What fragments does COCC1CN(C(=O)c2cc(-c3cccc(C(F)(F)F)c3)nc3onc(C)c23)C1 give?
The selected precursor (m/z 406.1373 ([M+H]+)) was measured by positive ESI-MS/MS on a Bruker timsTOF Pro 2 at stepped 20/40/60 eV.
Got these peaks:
#m/z	RA (%)	label
220.038	7	C14H6NO2+
222.054	3
249.064	3	C13H8F3N2+
250.058	5
277.060	9
291.039	3	C14H6F3N2O2+
305.058	10
306.066	3
307.070	15	C15H10F3N2O2+
334.081	31	C16H11F3N3O2+
374.113	6	C19H15F3N3O2+
406.140	100	C20H19F3N3O3+
